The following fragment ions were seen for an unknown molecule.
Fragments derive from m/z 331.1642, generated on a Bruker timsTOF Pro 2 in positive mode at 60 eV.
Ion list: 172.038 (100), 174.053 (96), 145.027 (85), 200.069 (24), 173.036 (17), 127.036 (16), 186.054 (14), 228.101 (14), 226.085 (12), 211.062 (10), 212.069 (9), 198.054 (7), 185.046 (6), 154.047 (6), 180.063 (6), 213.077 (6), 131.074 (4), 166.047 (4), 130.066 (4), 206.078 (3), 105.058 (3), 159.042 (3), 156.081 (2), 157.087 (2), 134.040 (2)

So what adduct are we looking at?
[M+H-H2O]+
Neutral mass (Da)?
348.1685
Formula, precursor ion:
C18H23N2O4+
Major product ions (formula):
228.101 C14H14NO2+, 226.085 C14H12NO2+, 212.069 C13H10NO2+, 211.062 C13H9NO2+, 200.069 C12H10NO2+, 186.054 C11H8NO2+, 174.053 C10H8NO2+, 172.038 C10H6NO2+
Composition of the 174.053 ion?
C10H8NO2+
Mass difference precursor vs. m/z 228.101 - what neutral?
C4H9NO2
Molecular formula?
C18H24N2O5
Q: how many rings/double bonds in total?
8
What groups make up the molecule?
carboxylic acid; amide; methoxy; benzene ring
SMILES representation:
C1CCCCC1NC(=O)c1ccc(NC(=O)C(C)(OC)C(=O)O)cc1
